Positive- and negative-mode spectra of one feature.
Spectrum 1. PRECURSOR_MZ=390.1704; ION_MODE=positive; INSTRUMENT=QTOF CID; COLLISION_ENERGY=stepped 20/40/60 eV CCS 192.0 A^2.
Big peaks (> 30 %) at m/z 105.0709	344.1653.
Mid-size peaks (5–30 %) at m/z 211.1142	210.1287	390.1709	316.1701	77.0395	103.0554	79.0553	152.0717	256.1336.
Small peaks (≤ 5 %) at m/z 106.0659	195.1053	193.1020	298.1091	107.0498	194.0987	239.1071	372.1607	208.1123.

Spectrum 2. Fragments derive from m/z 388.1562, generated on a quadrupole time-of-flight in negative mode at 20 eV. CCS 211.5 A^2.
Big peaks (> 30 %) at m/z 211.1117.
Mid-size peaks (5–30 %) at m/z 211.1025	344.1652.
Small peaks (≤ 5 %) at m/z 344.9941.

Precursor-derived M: 389.1631 from 390.1704 as [M+H]+; 389.1635 from 388.1562 as [M-H]-.
formula: C24H23NO4
fragments: from the [M-H]- precursor, 344.1652 C23H22NO2-; 211.1117 C15H15O-
smiles: Cc1cccc(COc2cccc(CC(=O)Nc3cccc(CC(=O)O)c3)c2)c1
